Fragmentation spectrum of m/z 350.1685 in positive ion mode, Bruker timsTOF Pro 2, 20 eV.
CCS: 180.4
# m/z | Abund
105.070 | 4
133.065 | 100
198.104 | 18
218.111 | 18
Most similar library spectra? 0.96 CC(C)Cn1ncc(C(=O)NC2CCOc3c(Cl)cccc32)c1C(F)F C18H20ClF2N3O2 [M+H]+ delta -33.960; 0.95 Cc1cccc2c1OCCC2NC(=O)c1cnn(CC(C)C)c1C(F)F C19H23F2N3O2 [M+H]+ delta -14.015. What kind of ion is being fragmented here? [M+H]+. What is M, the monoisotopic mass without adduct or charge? 349.1602. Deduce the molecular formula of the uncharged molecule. C18H21F2N3O2. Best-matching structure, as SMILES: CC(C)Cn1ncc(C(=O)NC2CCOc3ccccc32)c1C(F)F. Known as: 5-(difluoromethyl)-N-(3,4-dihydro-2H-1-benzopyran-4-yl)-1-(2-methylpropyl)-1H-pyrazole-4-carboxamide.
